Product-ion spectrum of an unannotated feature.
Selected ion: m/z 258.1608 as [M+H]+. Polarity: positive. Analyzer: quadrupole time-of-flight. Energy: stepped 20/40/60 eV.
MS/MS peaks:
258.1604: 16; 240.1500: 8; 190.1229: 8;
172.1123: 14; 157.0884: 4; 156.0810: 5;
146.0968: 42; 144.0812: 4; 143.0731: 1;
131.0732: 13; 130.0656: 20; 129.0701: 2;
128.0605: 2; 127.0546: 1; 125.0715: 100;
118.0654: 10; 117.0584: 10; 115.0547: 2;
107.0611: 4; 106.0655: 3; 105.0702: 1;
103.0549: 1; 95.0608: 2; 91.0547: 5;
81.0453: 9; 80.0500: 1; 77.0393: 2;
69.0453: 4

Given [M+H]+, one obtains M = 258.1608 - 1.0073 = 257.1535 Da.
There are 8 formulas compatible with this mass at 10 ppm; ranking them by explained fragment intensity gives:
C15H19N3O +2.8 ppm, 93%
C8H16FN9 +8.8 ppm, 51%
C12H20FN3O2 -1.7 ppm, 48%
C13H24NO2P -3.7 ppm, 5%
C7H21ClFN7 +1.6 ppm, 1%
Fragment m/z 240.1500 (C15H18N3+) is derivable from C15H19N3O only; C8H16FN9 lacks the atoms for it.
The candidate C15H19N3O wins on explained fragment intensity; error +2.8 ppm, RDBE 8.
Product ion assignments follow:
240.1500 C15H18N3+, loss of water (H2O)
172.1123 C12H14N+, loss of C3H6N2O
146.0968 C10H12N+, loss of C5H8N2O
131.0732 C9H9N+, loss of C6H11N2O
130.0656 C9H8N+, loss of C6H12N2O
125.0715 C6H9N2O+, loss of C9H11N
118.0654 C8H8N+, loss of C7H12N2O
117.0584 C8H7N+, loss of C7H13N2O
81.0453 C4H5N2+, loss of C11H15NO
Spectrum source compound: CC1CN(CC(O)Cn2cccn2)c2ccccc21, C15H19N3O.
